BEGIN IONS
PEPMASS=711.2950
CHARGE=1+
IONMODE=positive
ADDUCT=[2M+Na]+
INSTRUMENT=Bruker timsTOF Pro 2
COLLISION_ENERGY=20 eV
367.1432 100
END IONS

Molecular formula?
C19H21FN2O3
